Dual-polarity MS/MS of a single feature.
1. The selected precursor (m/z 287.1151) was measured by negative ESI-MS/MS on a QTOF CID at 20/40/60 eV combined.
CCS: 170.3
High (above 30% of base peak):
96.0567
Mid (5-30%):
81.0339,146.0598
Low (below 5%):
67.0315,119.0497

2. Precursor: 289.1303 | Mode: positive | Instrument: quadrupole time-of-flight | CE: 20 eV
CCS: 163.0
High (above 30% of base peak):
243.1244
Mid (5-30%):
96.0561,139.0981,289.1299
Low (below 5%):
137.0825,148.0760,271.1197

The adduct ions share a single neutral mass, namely 288.1224 from 287.1151 as [M-H]-; 288.1230 from 289.1303 as [M+H]+.
1. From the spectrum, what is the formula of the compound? C14H16N4O3
2. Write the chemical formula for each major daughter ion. from the [M+H]+ precursor, 243.1244 C13H15N4O+; 148.0760 C9H10NO+; 139.0981 C6H11N4+; 137.0825 C6H9N4+; 96.0561 C4H6N3+
3. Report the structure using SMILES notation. Cn1ncc(CN2CCOc3ccccc3C2C(=O)O)n1
4. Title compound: 4-[(2-methyl-2H-1,2,3-triazol-4-yl)methyl]-2,3,4,5-tetrahydro-1,4-benzoxazepine-5-carboxylic acid
